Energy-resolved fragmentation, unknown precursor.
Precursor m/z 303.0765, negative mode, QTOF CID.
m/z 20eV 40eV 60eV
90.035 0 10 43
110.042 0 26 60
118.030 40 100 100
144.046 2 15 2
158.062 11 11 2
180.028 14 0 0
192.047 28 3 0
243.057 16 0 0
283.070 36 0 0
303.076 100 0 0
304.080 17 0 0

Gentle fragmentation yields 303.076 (C13H11F4N2O2-) as the main ion, while stronger fragmentation makes 118.030 (C7H4NO-) the main ion.
Adduct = [M-H]-
Formula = C13H12F4N2O2
Name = N-(2-fluorophenyl)-5-oxo-1-(2,2,2-trifluoroethyl)pyrrolidine-3-carboxamide
Smiles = c1(F)ccccc1NC(=O)C1CC(=O)N(CC(F)(F)F)C1
